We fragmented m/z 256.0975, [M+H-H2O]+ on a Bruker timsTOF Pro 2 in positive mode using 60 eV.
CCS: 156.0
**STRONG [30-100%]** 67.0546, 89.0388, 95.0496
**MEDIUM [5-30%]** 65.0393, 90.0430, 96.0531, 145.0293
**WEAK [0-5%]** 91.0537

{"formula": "C15H15NO4", "smiles": "O=C(NC1CCCC1C(=O)O)c1cc2ccccc2o1", "name": "(1R,2S)-2-(1-benzofuran-2-amido)cyclopentane-1-carboxylic acid"}
